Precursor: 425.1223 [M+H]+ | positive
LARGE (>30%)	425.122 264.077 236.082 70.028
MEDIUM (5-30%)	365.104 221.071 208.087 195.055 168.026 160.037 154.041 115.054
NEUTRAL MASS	424.1147
CANDIDATE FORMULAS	C22H15F3N4O2 (+0.7 ppm), C15H25Cl2F3N2O4 (+1.6 ppm), C10H18F5N8O3P (-2.2 ppm), C15H27ClF2O7S (+3.8 ppm); 127 CHNOPSFCl formulas within 5 ppm
FORMULA	C22H15F3N4O2
PRECURSOR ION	C22H16F3N4O2+
SMILES	c1ccc(C(F)(F)F)cc1NC(=O)c1cccc2cc(Oc3ccnc(N)n3)ccc12
INSTRUMENT	Orbitrap ID-X
COLLISION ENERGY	merged NCE 20/45/60
